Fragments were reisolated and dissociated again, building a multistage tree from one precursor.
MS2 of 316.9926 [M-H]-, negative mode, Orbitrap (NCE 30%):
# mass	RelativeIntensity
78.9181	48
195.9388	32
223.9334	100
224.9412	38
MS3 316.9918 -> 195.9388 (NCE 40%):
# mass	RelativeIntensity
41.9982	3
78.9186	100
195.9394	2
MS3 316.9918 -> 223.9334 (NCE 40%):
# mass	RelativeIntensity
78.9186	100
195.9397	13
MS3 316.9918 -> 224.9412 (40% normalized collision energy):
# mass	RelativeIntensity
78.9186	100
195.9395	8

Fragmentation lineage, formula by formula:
C14H10BrN2O2- -(C7H7NO)-> C7H3BrNO-
- Give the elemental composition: C14H11BrN2O2
- SMILES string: O=C1Nc2ccc(Br)cc2C1(O)Cc1ccccn1
